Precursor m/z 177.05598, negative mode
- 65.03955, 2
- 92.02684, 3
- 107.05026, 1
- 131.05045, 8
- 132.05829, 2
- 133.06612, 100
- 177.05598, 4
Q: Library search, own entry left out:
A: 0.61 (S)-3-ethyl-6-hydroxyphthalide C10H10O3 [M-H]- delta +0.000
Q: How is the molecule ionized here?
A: [M-H]-
Q: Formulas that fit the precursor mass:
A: C10H10O3 (+1.5 ppm), C8H12F2S (+2.7 ppm), C7H11FO4 (-4.9 ppm)
Q: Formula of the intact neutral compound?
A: C10H10O3
Q: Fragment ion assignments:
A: 133.06612 C9H9O-, 131.05045 C9H7O-, 92.02684 C6H4O-
Q: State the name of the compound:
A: 2-(3-hydroxyphenyl)cyclopropane-1-carboxylic acid
Q: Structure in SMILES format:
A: O=C(O)C1CC1c1cccc(O)c1
Q: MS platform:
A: Orbitrap ID-X
Q: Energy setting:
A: NCE 30
